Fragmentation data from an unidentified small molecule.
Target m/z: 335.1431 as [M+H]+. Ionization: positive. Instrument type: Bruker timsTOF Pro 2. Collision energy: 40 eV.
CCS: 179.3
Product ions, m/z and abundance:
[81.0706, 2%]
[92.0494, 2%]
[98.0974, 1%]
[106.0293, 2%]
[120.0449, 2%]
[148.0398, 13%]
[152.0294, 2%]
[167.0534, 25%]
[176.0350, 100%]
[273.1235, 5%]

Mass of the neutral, [M+H]+ basis: 335.1431 - 1.0073 = 334.1358 Da
Elemental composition C17H22N2O3S (+2.1 ppm, RDBE 8), picked from 63 formulas within 10 ppm.
Top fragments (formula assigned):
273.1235 C15H17N2O3+, loss of C2H6S
176.0350 C9H6NO3+, loss of C8H17NS
167.0534 C9H11OS+, loss of C8H12N2O2
148.0398 C8H6NO2+, loss of C9H17NOS
The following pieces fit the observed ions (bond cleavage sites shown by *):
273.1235 *C1CCCCN(C(=O)c2ccc3c(c2)OCC(=O)N3)C1
176.0350 *C(=O)c1ccc2c(c1)OCC(=O)N2
148.0398 *c1ccc2c(c1)OCC(=O)N2
Candidate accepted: CCSC1CCCCN(C(=O)c2ccc3c(c2)OCC(=O)N3)C1, C17H22N2O3S.
